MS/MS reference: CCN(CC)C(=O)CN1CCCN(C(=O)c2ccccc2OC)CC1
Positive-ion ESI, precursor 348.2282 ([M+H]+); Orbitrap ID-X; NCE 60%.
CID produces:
(135.0437, 100)(C8H7O2+) (137.0706, 12)(C7H9N2O+) (95.0488, 8)(C6H7O+) (204.1017, 7)(C12H14NO2+) (79.0539, 3)(C6H7+) (192.1017, 2)(C11H14NO2+)
